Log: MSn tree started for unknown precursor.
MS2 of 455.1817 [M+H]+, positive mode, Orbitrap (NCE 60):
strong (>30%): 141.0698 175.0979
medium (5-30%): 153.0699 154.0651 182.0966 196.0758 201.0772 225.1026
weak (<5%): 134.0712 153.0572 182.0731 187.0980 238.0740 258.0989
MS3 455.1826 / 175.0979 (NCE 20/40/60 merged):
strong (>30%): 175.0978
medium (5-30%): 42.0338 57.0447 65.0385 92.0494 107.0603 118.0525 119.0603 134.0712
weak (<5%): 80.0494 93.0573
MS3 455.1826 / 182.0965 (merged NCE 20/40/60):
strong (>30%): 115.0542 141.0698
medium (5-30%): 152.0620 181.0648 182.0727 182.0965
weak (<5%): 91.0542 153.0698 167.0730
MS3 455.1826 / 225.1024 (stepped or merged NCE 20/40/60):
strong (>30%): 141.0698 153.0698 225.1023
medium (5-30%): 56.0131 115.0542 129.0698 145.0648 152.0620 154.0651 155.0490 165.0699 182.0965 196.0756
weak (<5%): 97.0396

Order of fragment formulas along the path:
C25H23N6O3+, minus C16H12N2O3 gives C9H11N4+
C25H23N6O3+, minus C12H11N5O3 gives C13H12N+
C25H23N6O3+, minus C11H10N4O2 gives C14H13N2O+
FORMULA	C25H22N6O3
SMILES	Cc1nc(-c2ccc(NC(=O)CN3C(=O)NC(C)(c4ccc5ccccc5c4)C3=O)cc2)n[nH]1
